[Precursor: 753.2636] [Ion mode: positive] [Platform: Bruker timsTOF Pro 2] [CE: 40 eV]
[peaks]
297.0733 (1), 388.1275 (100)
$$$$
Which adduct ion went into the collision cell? [2M+Na]+. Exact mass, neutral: 365.1376. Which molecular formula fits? C20H19N3O4.
